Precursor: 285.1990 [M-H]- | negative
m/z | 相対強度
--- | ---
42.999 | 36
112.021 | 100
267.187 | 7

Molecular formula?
C13H27BN2O4
Formula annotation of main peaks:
267.187 C13H24BN2O3-, 42.999 BO2-
Q: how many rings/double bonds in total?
2
Structure, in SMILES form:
NC(CCCCB(O)O)(CCN1CCCCC1)C(=O)O
Identity:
Arginase inhibitor 1
Instrument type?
Orbitrap ID-X
Collision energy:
60% (normalized)
